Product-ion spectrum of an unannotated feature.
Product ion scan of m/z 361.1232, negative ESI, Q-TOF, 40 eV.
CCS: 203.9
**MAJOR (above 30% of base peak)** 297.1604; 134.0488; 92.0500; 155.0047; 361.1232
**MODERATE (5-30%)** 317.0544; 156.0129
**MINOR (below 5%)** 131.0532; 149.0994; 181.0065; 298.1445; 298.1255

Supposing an [M-H]- ion, M works out to 361.1232 + 1.0073 = 362.1305 Da.
Formula: C18H22N2O4S, +1.2 ppm, RDBE 9 (one of 102 candidates at 10 ppm).
The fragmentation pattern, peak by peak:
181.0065 C7H5N2O2S-, loss of C11H16O2
156.0129 C6H6NO2S-, loss of C12H15NO2
155.0047 C6H5NO2S-, loss of C12H16NO2
92.0500 C6H6N-, loss of C12H15NO4S
Structural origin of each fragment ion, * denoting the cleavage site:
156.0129 *c1ccc(S(N)(=O)=O)cc1
155.0047 *c1ccc(S(N)(=O)=O)cc1
The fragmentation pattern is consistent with CCCOc1ccc(CNC(=O)c2ccc(S(N)(=O)=O)cc2)c(C)c1, formula C18H22N2O4S.
